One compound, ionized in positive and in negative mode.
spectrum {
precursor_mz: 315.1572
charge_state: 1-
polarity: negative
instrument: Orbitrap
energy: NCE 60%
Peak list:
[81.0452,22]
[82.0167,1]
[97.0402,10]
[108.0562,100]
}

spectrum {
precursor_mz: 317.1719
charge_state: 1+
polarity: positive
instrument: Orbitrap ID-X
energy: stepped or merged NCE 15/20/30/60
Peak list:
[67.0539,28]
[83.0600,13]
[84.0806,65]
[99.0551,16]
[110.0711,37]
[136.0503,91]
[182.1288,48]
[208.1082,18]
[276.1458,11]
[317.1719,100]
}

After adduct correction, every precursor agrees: 316.1645 from 315.1572 as [M-H]-, 316.1646 from 317.1719 as [M+H]+.
{"formula": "C15H20N6O2", "fragments": "from the [M-H]- precursor, 108.0562 C5H6N3-, 97.0402 C4H5N2O-, 81.0452 C4H5N2-", "smiles": "Cc1ncc(NC(=O)NC2CCCC2Oc2cnn(C)c2)cn1"}
